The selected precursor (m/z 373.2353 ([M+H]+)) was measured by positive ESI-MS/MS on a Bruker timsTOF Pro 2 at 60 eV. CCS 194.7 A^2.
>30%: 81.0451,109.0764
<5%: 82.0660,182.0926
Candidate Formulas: C19H28N6O2 (+1.7 ppm), C24H33FS (-1.8 ppm), C15H34ClFN4O3 (-6.2 ppm), C27H29F (+7.2 ppm); 42 CHNOPSFCl formulas within 10 ppm
Formula: C19H28N6O2
Groups: tertiary amine, piperidine, morpholine, pyrazole
Smiles: CCn1nccc1CN1CCCC(n2ncc(N3CCOCC3)cc2=O)C1
